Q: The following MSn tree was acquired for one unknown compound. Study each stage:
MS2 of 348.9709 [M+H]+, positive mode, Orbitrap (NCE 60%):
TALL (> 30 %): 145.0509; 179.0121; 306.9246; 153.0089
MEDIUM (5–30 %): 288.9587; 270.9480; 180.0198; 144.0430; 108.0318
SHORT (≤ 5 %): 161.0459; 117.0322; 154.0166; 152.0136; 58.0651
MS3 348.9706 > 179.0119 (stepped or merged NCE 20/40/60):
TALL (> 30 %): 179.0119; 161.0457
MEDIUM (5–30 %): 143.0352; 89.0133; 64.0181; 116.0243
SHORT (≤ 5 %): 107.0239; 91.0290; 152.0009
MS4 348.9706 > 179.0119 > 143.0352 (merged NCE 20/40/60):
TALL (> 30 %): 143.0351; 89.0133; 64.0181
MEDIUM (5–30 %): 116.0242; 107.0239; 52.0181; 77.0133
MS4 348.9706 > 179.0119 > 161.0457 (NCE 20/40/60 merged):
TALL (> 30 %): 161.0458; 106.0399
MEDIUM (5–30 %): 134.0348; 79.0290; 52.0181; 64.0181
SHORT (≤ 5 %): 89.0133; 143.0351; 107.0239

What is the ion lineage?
C10H11ClIN4+ -(C3H7I)-> C7H4ClN4+ -(ClH)-> C7H3N4+
Question: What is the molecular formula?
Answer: C10H10ClIN4
Question: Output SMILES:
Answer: n1(C(C)C)cc(-c2ccnc(Cl)n2)c(I)n1
